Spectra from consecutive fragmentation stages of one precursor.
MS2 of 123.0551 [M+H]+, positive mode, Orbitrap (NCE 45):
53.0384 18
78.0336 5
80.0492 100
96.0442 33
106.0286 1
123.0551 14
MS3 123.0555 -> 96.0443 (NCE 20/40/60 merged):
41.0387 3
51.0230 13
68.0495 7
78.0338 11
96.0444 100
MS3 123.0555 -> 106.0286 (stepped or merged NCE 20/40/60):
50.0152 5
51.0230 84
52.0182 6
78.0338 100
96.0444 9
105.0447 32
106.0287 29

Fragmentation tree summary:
C6H7N2O+ -(CHN)-> C5H6NO+
C6H7N2O+ -(H3N)-> C6H4NO+
1. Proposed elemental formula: C6H6N2O
2. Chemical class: Organoheterocyclic compounds > Pyridines and derivatives > Pyridinecarboxylic acids and derivatives
3. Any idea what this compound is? nicotinamide
4. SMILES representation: NC(=O)c1cccnc1
